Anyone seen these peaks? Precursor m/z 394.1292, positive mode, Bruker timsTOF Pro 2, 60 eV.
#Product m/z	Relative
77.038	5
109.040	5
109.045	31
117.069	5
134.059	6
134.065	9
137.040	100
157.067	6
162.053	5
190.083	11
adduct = [M+Na]+
formula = C18H18FN5O3
smiles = Cc1ccc(F)c(C(=O)N2CCOCC2c2noc(-c3cnn(C)c3)n2)c1
